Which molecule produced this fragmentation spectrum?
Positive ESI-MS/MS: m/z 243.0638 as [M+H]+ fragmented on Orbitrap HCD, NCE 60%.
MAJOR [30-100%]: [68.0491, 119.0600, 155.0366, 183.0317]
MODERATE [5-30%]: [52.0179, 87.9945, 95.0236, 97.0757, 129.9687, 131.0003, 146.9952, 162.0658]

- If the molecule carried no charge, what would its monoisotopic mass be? 242.0571
- Looking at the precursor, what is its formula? C9H12ClN4O2+
- Peak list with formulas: 183.0317 C8H8ClN2O+, 162.0658 C8H8N3O+, 68.0491 C4H6N+
- Annotation, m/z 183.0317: C8H8ClN2O+
- What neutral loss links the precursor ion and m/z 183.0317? CH4N2O
- MolecularFormula: C9H11ClN4O2
- Double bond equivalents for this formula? 6
- Molecule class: Diazines / Pyrimidines and pyrimidine derivatives
- Which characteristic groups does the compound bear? pyrimidine; aryl chloride
- Top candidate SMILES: N=C1CCCN1Cc1nc(O)nc(O)c1Cl
- Identity: Tipiracil
